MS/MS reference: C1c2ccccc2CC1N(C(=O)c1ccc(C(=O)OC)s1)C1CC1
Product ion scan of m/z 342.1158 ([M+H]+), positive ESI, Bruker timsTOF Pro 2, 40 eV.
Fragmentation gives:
91.0546[2](C7H7+) 97.9826[2](C4H2OS+) 115.0550[7](C9H7+) 117.0705[22](C9H9+)
141.0011[4](C6H5O2S+) 168.9962[100](C7H5O3S+) 170.9928[6]
Collision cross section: 180.4
